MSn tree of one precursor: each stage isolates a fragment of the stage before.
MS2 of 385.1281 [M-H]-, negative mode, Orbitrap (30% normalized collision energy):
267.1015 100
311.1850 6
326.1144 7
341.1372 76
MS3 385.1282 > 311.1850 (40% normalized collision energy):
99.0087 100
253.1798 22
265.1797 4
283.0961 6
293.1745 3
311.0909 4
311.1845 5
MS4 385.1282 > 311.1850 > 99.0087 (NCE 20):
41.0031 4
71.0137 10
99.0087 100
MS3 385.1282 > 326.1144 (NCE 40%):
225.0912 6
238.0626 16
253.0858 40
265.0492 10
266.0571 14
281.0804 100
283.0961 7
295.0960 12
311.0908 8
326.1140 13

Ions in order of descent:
C21H21O7- -(C2H3O2)-> C19H18O5-
Which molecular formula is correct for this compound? C21H22O7. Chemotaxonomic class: Oxasteroids and derivatives. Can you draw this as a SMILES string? COCC1OC(=O)c2coc3c2C1(C)C1=C(C3=O)C2CCC(=O)C2(C)CC1O.
